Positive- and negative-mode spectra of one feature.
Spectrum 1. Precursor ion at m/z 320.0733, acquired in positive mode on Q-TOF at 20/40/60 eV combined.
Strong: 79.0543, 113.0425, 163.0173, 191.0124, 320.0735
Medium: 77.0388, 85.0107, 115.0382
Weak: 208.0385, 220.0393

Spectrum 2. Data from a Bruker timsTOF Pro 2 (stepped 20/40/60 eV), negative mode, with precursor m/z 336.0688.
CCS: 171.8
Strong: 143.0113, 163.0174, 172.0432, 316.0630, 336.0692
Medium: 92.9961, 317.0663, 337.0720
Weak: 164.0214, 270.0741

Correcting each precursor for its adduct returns 337.0766 from 320.0733 as [M+H-H2O]+; 337.0761 from 336.0688 as [M-H]-.
FORMULA	C14H15F4NO2S
FRAGMENTS	from the [M+H-H2O]+ precursor, 191.0124 C8H3F4O+; 113.0425 C6H9S+; 85.0107 C4H5S+; 79.0543 C6H7+; 77.0388 C6H5+
SMILES	O=C(NCC1(O)CCSCC1)c1cccc(C(F)(F)F)c1F
